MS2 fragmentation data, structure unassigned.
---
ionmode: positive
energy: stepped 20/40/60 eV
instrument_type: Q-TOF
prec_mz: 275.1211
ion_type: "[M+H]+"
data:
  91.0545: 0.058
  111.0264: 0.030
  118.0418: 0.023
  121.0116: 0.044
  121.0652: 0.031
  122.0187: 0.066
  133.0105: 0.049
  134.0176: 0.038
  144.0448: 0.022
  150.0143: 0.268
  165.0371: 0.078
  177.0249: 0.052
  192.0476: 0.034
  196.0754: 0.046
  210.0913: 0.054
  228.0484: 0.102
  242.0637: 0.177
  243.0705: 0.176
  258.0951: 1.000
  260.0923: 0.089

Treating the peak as [M+H]+ leaves a neutral of 275.1211 - 1.0073 = 274.1138 Da.
Of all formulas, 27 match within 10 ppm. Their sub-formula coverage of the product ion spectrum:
C15H18N2OS -0.6 ppm, 93%
C7H20ClFN6S -1.6 ppm, 78%
C12H19FN2O2S -4.8 ppm, 77%
C8H15FN8S +5.0 ppm, 62%
In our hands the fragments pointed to C15H18N2OS: -0.6 ppm, RDBE 8.
Product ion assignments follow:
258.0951 C15H16NOS+, loss of ammonia (H3N)
243.0705 C14H13NOS+, loss of CH6N
242.0637 C14H12NOS+, loss of CH7N
228.0484 C13H10NOS+, loss of C2H9N
91.0545 C7H7+, loss of C8H12N2OS
Bond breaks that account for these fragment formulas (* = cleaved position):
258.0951 *C1(c2nc(-c3ccccc3OC)cs2)CCCC1
243.0705 *Oc1ccccc1-c1csc(C2(*)CCCC2)n1
242.0637 *Oc1ccccc1-c1csc(C2(*)CCCC2)n1
Match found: C15H18N2OS / COc1ccccc1-c1csc(C2(N)CCCC2)n1
